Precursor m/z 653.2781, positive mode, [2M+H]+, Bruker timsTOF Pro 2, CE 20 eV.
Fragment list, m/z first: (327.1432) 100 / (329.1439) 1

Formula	C15H17F3N4O
Fragments	327.1432 C15H18F3N4O+
